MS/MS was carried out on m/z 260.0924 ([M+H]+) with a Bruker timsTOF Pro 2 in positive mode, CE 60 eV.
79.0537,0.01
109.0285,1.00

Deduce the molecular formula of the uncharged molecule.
C14H13NO4
Top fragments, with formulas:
109.0285 C6H5O2+
Compound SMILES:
Cc1cc(NC(=O)c2ccoc2C)ccc1C(=O)O
